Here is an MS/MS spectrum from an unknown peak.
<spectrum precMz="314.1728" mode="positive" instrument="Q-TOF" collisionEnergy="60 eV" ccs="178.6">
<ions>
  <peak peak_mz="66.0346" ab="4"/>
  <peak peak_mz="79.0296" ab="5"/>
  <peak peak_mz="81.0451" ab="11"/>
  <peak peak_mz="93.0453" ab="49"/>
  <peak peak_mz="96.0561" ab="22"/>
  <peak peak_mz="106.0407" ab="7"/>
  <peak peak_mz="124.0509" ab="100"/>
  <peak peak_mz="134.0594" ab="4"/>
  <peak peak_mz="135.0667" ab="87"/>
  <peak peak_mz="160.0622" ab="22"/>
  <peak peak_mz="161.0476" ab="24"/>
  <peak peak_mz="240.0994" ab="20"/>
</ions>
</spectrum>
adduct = [M+H]+
neutral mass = 313.1651
precursor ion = C15H20N7O+
fragments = 161.0476 C7H5N4O+; 135.0667 C6H7N4+; 124.0509 C5H6N3O+
formula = C15H19N7O
rdbe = 10
groups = amide; pyrazole; pyrimidine
smiles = CCC(C)n1nc(NC(=O)c2nc3nccc(C)n3n2)cc1C
